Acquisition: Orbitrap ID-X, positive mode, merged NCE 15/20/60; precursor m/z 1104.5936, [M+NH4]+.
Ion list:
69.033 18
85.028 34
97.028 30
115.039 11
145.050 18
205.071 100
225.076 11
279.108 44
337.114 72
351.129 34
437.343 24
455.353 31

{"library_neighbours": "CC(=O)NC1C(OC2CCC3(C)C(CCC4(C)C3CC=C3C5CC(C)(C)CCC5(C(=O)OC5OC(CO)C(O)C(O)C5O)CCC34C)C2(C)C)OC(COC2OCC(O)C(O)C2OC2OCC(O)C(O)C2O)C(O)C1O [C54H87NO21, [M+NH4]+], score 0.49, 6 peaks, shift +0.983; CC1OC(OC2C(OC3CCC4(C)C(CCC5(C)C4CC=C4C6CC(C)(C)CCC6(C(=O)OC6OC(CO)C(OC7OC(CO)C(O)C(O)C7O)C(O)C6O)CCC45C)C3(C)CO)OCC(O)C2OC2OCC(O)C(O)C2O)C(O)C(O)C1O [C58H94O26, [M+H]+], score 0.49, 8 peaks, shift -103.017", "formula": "C54H86O22", "smiles": "CC(=O)OC1C(O)COC(OC2C(C)OC(OC3C(OC4C(OC5CCC6(C)C(CCC7(C)C6CC=C6C8CC(C)(C)CCC8(C(=O)O)CCC67C)C5(C)CO)OC(CO)C(O)C4O)OCC(O)C3O)C(O)C2O)C1O"}
